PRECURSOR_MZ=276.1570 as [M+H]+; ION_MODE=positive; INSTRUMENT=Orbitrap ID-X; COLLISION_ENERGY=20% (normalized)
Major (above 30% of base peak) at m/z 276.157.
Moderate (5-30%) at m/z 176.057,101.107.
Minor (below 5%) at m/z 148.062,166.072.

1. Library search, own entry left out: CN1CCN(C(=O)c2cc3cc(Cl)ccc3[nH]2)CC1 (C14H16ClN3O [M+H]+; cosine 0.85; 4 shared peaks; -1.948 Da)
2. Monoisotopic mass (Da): 275.1495
3. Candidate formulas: C14H20F3NO (+0.1 ppm), C12H17N7O (+1.0 ppm), C11H21F4NO2 (-4.1 ppm); 6 CHNOPSFCl formulas within 5 ppm
4. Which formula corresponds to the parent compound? C12H17N7O
5. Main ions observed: 176.057 C7H6N5O+; 101.107 C5H13N2+
6. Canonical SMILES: CC1CNCCN1C(=O)Cn1cnc2c(N)ncnc21
